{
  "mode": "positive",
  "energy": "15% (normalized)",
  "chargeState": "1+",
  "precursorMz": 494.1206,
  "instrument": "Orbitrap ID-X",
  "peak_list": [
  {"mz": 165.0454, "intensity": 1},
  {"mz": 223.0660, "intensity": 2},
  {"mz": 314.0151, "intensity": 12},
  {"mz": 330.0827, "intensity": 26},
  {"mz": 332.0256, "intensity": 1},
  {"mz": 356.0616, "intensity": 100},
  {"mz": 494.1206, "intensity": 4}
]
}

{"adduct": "[M+H]+", "neutral_mass": "493.1141", "candidate_formulas": "C17H25ClFN7O3S2 (+0.1 ppm), C24H25ClFNO5S (+1.5 ppm), C22H24FN3O5S2 (-1.7 ppm), C17H34Cl2N3O3PS2 (-4.7 ppm); 210 CHNOPSFCl formulas within 5 ppm", "formula": "C22H24FN3O5S2", "fragments": "356.0616 C15H18NO5S2+, 330.0827 C14H20NO4S2+, 314.0151 C12H12NO5S2+", "groups": "amide, sulfone, benzene ring, pyridine, aryl fluoride", "smiles": "CCCS(=O)(=O)c1c(S(=O)(=O)CCC)c2ccccn2c1C(=O)NN=Cc1cccc(F)c1"}
